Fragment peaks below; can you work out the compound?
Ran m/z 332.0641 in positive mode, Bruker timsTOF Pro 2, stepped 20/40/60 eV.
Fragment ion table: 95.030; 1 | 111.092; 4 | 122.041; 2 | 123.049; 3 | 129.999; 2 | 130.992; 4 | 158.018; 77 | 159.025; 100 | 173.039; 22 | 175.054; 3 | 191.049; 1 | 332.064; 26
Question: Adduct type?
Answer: [M+H]+
Question: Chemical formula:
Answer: C13H15ClFN3O2S
Question: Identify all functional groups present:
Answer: aniline nitrogen, sulfonamide, benzene ring, imidazole, aryl fluoride, aryl chloride
Question: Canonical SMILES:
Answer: CC(C)n1cnc(S(=O)(=O)N(C)c2ccc(F)c(Cl)c2)c1
Question: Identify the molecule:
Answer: N-(3-chloro-4-fluorophenyl)-N-methyl-1-(propan-2-yl)-1H-imidazole-4-sulfonamide
